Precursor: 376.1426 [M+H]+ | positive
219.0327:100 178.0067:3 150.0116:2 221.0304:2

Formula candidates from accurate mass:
C19H22ClN3O3 (+0.9 ppm), C14H27F2NO4S2 (+1.0 ppm), C20H17F4N3 (-1.4 ppm); 99 CHNOPSFCl formulas within 10 ppm
Top-ranked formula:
C19H22ClN3O3
Peak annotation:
219.0327 C11H8ClN2O+
Structure, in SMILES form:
Cc1nn(-c2ccc(Cl)cc2)cc1C(=O)N1CCCC(CCC(=O)O)C1
Chemical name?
3-{1-[1-(4-chlorophenyl)-3-methyl-1H-pyrazole-4-carbonyl]piperidin-3-yl}propanoic acid
Which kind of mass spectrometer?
Bruker timsTOF Pro 2
Which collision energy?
40 eV
Collision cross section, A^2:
191.5
